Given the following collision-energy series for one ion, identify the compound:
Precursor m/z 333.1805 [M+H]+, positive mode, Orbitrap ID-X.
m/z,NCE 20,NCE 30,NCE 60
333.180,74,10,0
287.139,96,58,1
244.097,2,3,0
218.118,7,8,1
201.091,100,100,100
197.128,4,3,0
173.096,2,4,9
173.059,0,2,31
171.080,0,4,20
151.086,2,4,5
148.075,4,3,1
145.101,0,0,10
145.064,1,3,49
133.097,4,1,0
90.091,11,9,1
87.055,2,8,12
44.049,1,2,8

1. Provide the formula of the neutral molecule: C18H24N2O4
2. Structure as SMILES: CCOCCN1C(=O)NC2c3cc(C)ccc3OC13CCCOC23
